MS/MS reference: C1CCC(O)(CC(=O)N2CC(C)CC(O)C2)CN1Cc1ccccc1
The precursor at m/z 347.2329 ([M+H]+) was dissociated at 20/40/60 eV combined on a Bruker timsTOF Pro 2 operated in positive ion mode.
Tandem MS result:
     mass     Abund       ion
=============================
 347.2337     0.962 C20H31N2O3+
 329.2229     0.281 C20H29N2O2+
 232.1338     0.029 C14H18NO2+
 222.1492     0.036 C13H20NO2+
 214.1228     0.054 C14H16NO+
 186.1283     0.591  C13H16N+
 123.0684     0.023   C7H9NO+
  98.0970     0.026   C6H12N+
  96.0810     0.058   C6H10N+
  91.0546     1.000     C7H7+
  65.0389     0.021     C5H5+
Ion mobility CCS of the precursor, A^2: 184.6
